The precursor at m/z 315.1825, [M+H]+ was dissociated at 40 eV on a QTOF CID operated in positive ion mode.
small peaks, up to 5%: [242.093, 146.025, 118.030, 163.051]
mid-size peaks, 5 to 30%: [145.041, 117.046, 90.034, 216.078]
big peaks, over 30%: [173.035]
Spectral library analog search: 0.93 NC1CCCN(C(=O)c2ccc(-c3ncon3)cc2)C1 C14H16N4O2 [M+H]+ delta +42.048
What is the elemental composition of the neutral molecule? C17H22N4O2
functional_groups: amide, tertiary amine, benzene ring, piperazine
Molecular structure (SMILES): CC(C)CN1CCN(C(=O)c2ccc(-c3ncon3)cc2)CC1
